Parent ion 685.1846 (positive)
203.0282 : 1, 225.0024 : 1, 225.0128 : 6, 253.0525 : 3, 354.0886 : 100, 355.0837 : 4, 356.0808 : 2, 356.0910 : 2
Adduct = [2M+Na]+
Formula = C16H17N3O3S
Instrument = Bruker timsTOF Pro 2
Collision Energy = 40 eV
Ccs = 236.2
